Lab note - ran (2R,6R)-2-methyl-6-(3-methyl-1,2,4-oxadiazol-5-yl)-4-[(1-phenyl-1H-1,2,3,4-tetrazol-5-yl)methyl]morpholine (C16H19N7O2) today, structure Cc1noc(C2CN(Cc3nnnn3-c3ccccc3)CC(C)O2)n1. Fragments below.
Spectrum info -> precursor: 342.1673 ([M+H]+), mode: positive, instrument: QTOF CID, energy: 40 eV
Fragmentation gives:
69.045 3
83.025 3
84.081 3
111.056 9
112.077 46
196.109 100
CCS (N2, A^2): 177.2
